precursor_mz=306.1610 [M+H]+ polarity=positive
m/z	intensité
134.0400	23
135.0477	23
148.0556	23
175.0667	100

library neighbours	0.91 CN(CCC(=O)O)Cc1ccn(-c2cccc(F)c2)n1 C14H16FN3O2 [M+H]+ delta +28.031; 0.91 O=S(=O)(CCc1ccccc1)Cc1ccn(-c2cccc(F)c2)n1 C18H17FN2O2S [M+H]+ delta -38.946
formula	C16H20FN3O2
fragments	175.0667 C10H8FN2+
groups	alcohol, tertiary amine, benzene ring, morpholine, pyrazole, aryl fluoride
smiles	OCCC1COCCN1Cc1ccn(-c2cccc(F)c2)n1
instrument	Orbitrap ID-X
collision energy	NCE 60
